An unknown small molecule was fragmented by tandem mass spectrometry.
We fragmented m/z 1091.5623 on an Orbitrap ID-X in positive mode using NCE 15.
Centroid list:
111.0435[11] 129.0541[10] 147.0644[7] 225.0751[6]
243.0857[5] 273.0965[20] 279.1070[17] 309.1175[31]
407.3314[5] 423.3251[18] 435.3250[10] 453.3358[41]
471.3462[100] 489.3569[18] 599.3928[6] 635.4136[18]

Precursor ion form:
[M+H]+
What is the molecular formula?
C53H86O23
What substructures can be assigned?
ester; alcohol; glycoside
Best-matching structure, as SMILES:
OC1C(O)C(OC2C(OC(=O)C34CCC(C)(C)CC3C3=CCC5C6(C)CC(O)C(OC7OC(CO)C(O)C(O)C7O)C(C)(CO)C6CCC5(C)C3(C)CC4)OC(CO)C(O)C2O)OC(C)C1OC1OCC(O)C(O)C1O
Which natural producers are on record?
Polygala japonica
